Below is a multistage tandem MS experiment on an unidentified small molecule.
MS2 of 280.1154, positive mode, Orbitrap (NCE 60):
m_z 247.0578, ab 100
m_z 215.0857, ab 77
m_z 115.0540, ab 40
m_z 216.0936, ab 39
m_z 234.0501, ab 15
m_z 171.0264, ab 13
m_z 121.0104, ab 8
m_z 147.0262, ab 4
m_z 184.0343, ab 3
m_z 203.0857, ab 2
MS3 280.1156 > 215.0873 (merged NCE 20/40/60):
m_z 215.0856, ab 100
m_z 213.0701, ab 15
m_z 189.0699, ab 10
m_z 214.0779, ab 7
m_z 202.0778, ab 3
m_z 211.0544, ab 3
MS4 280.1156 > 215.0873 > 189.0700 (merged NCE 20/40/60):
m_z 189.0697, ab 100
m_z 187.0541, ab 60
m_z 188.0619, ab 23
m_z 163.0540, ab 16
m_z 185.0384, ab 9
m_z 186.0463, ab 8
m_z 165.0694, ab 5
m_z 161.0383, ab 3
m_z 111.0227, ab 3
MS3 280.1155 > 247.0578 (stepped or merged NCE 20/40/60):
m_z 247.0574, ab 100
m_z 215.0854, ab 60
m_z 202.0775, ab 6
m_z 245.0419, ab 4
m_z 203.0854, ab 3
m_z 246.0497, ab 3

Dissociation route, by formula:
C18H18NS+ -(CH7N)-> C17H11S+
- Adduct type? [M+H]+
- MolecularFormula: C18H17NS
- Which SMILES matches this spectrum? c1cccc2cccc(Sc3ccccc3CNC)c12
- Record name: IFN alpha-IFNAR-IN-1
